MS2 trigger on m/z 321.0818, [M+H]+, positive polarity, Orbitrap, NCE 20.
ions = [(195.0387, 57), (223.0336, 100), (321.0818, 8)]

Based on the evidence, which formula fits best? C14H13FN4O2S
Main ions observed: 223.0336 C10H8FN2OS+; 195.0387 C9H8FN2S+
What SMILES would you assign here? Cc1cc(NC(=O)CN(C)c2nc3c(F)cccc3s2)no1
